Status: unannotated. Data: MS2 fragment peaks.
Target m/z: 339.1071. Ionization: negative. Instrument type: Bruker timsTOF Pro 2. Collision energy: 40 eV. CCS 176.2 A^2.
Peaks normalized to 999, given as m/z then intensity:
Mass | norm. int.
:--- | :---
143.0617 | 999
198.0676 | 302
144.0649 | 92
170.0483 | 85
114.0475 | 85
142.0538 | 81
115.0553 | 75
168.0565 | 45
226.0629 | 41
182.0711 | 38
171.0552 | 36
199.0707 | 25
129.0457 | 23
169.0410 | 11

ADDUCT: [M-H]-
PRECURSOR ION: C15H14F3N4O2-
FRAGMENTS: 198.0676 C11H8N3O-; 170.0483 C10H6N2O-; 143.0617 C9H7N2-
FORMULA: C15H15F3N4O2
RDBE: 9
SMILES: CN(CC(F)(F)F)C(=O)CNC(=O)c1c[nH]nc1-c1ccccc1
